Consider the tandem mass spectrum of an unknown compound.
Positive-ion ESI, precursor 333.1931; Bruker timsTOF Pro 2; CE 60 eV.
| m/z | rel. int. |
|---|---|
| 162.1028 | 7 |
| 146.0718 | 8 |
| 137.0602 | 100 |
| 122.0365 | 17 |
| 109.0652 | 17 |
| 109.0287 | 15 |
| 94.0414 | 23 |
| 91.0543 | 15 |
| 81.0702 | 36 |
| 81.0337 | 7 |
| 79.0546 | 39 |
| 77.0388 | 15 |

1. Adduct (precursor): [M+H]+
2. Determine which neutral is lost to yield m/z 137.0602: C9H16N4O
3. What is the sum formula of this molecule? C17H24N4O3
4. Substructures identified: amide, alcohol, furan
5. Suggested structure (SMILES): C1C(c2nncn2C)CC(O)C1CNC(=O)c1ccoc1C(C)C
